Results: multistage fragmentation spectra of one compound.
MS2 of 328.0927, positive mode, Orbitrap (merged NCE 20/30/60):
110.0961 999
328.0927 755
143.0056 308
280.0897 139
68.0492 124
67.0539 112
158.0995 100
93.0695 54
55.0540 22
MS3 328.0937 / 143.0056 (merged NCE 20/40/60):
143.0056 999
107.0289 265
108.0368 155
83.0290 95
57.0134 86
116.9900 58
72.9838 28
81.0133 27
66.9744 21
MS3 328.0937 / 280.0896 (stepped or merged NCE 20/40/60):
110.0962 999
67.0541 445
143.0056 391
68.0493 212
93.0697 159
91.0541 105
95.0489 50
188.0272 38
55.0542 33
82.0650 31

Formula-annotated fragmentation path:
C16H20ClFNOS+, minus C9H15NOS gives C7H5ClF+
C16H20ClFNOS+, minus CH4S gives C15H16ClFNO+
Which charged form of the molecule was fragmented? [M+H]+
Molecular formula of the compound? C16H19ClFNOS
Canonical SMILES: c1(F)cccc(Cl)c1CC(=O)N1C2CCC1CC(SC)C2
